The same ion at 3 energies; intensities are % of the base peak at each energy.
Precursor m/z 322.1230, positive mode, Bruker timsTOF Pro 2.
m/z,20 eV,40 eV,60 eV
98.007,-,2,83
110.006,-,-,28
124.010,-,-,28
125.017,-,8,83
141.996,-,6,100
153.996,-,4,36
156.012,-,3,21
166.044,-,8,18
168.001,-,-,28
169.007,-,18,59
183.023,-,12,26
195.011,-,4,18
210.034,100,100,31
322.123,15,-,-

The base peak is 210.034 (C8H8N3O2S+) when the collision energy is low and 141.996 (C5H4NO2S+) when it is high.
ADDUCT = [M+H]+
FRAGMENTS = 210.034 C8H8N3O2S+; 195.011 C9H7O3S+; 166.044 C7H8N3S+; 156.012 C6H6NO2S+; 153.996 C6H4NO2S+; 141.996 C5H4NO2S+; 110.006 C5H4NS+; 98.007 C4H4NS+
FORMULA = C15H19N3O3S
SMILES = COC1CCCCC1OC(=O)c1cnc(-c2cnn(C)c2)s1
